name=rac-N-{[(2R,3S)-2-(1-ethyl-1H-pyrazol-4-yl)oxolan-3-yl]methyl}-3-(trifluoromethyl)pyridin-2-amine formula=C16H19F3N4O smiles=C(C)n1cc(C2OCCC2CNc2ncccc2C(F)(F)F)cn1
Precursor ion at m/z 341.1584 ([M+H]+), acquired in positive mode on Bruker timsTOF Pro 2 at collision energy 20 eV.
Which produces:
mz,intensity,formula
167.118,100,C9H15N2O+
175.048,28,C7H6F3N2+
179.118,56,C10H15N2O+
341.158,11,C16H20F3N4O+
